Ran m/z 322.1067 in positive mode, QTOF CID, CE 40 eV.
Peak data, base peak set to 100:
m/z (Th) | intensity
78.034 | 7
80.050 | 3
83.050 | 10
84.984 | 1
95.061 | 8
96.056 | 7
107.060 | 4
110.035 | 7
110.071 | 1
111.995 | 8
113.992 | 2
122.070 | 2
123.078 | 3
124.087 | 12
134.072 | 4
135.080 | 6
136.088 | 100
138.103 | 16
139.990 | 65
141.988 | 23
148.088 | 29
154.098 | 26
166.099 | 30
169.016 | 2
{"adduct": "[M+H]+", "formula": "C14H16ClN5O2", "smiles": "Cc1nnc(C2OCCC2CNC(=O)c2ccncc2Cl)[nH]1"}
